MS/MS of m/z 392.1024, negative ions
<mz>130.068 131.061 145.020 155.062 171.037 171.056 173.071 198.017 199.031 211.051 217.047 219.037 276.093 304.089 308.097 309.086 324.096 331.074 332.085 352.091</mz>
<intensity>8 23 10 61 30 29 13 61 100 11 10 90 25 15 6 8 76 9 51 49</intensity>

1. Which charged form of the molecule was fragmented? [M-H]-
2. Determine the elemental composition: C19H15F4N3O2
3. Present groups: amide, benzene ring, pyrazole, trifluoromethyl, aryl fluoride
4. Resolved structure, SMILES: Cc1ccc(-n2[nH]c(C(=O)NC(c3ccc(F)cc3)C(F)(F)F)cc2=O)cc1
5. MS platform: Bruker timsTOF Pro 2
6. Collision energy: 40 eV
7. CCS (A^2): 192.7
